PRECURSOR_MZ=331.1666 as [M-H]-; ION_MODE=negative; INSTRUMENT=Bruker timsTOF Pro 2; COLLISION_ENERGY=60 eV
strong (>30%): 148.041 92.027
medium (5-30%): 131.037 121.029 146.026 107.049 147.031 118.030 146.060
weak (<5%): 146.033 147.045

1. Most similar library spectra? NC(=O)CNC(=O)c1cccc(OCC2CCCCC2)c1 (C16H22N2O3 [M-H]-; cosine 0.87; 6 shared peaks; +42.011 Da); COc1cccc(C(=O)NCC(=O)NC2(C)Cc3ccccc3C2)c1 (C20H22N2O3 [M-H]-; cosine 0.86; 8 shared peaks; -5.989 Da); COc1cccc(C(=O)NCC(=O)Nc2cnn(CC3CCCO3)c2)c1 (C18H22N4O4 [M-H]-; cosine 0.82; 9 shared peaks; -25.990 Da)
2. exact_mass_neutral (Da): 332.1736
3. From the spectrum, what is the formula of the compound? C18H24N2O4
4. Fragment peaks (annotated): 148.041 C8H6NO2-; 131.037 C8H5NO-; 92.027 C6H4O-
5. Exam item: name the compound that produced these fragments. N-(2-cyclopropyl-3-methyloxolan-3-yl)-2-[(3-methoxyphenyl)formamido]acetamide
6. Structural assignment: COc1cccc(C(=O)NCC(=O)NC2(C)CCOC2C2CC2)c1
